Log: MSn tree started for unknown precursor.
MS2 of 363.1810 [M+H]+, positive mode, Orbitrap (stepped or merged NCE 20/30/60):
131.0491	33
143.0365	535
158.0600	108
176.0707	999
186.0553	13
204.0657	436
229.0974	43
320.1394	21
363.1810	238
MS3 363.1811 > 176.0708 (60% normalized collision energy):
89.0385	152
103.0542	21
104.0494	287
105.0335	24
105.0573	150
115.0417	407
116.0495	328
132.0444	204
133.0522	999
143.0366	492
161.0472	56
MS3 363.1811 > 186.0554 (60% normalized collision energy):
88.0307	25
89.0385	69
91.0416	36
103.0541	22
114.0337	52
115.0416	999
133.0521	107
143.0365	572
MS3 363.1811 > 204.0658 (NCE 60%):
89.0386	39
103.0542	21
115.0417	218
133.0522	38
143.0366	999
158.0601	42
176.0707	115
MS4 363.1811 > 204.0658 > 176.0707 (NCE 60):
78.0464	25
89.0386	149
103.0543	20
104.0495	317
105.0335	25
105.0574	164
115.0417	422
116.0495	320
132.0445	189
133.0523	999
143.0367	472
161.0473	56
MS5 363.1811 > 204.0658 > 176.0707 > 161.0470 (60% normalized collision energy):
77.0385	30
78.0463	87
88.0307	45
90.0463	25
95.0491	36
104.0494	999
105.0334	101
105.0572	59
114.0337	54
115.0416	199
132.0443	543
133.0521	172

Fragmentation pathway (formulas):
C21H23N4O2+ -(C10H15N3)-> C11H8NO2+
So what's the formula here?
C21H22N4O2
Putative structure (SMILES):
COc1nc(C(=O)N2CCN(c3cnccc3C)CC2)cc2ccccc12
